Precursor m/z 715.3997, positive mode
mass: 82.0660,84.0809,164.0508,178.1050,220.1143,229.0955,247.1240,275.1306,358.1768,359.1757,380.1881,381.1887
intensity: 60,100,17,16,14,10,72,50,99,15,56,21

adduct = [2M+H]+
formula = C19H24FN5O
diagnostic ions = 84.0809 = tetrahydropyridinium (piperidine type)
smiles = CC1CCN(C(=O)c2cn(C3CCNCC3)nn2)C1c1cccc(F)c1
instrument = Bruker timsTOF Pro 2
collision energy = 60 eV
ccs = 270.7
